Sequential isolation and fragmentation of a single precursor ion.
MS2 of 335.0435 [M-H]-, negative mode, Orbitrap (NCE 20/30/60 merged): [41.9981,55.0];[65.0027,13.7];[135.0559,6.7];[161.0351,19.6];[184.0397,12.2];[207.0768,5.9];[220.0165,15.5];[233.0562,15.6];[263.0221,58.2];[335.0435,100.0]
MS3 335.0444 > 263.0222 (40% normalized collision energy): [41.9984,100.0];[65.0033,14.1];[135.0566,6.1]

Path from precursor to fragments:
C15H12ClN2O5- -(C3H4O2)-> C12H8ClN2O3-
- Molecular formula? C15H13ClN2O5
- What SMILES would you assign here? O=C(O)CCNC(=O)c1ccc(NC(=O)c2ccc(Cl)o2)cc1
